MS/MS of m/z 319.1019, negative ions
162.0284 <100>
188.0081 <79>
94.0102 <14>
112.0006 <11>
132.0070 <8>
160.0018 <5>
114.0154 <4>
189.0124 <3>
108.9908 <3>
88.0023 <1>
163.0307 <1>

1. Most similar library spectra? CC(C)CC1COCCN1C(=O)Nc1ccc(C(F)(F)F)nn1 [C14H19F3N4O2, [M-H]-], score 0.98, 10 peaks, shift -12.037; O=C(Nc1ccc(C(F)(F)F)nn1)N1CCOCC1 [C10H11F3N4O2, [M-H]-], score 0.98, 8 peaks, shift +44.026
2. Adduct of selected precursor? [M-H]-
3. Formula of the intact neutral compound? C12H15F3N4O3
4. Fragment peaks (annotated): 188.0081 C6HF3N3O-, 162.0284 C5H3F3N3-, 132.0070 C5HF3N-, 114.0154 C5H2F2N-, 112.0006 C5F2N-
5. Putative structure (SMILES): COCC1CN(C(=O)Nc2ccc(C(F)(F)F)nn2)CCO1
6. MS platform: Bruker timsTOF Pro 2
7. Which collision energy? 40 eV
8. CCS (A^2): 171.8
